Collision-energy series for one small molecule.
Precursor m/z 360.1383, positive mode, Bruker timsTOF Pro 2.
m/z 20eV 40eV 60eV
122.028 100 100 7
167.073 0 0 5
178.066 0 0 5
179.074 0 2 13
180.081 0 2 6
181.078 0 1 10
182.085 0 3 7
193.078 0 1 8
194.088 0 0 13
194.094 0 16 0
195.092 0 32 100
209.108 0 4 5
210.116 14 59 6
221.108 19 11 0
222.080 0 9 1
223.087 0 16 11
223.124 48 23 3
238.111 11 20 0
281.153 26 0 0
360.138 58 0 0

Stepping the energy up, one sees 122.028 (C3H8NO2S+) lose its lead to 195.092 (C13H11N2+).
Q: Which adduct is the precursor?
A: [M+H]+
Q: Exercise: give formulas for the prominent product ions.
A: 281.153 C17H19N3O+; 238.111 C15H14N2O+; 223.124 C15H15N2+; 223.087 C14H11N2O+; 221.108 C15H13N2+; 195.092 C13H11N2+; 122.028 C3H8NO2S+
Q: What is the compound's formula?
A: C18H21N3O3S
Q: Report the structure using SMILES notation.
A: CCn1c2ccccc2c2cc(NC(=O)CN(C)S(C)(=O)=O)ccc21
